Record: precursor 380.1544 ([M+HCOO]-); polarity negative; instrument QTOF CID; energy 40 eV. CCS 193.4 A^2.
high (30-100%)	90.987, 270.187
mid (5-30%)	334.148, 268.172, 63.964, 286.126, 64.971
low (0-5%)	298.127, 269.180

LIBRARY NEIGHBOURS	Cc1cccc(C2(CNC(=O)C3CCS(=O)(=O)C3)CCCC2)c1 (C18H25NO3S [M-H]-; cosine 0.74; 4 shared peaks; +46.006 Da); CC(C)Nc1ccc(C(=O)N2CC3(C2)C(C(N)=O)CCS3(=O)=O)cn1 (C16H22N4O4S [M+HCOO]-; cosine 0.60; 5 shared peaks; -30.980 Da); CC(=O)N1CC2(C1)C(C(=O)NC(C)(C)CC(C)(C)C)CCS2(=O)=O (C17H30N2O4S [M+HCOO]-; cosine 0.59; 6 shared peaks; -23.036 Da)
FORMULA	C18H25NO3S
PRECURSOR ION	C19H26NO5S-
FRAGMENTS	334.148 C18H24NO3S-; 270.187 C18H24NO-; 268.172 C18H22NO-; 90.987 C2H3O2S-; 64.971 HO2S-; 63.964 O2S-
SMILES	C1CCCC(Cc2ccccc2)C1NC(=O)C1CCS(=O)(=O)C1
